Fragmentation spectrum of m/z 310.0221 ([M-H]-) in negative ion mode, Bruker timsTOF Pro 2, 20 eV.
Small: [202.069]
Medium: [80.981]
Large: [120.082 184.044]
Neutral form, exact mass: 311.0286. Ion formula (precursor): C13H12NO4S2-. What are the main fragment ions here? 184.044 C8H10NO2S-, 120.082 C8H10N-, 80.981 C4HS-. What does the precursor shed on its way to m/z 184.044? C5H2O2S. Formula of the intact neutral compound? C13H13NO4S2. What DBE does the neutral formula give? 8. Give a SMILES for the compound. N(C)(c1cccc(C)c1)S(=O)(=O)c1cc(C(=O)O)cs1.
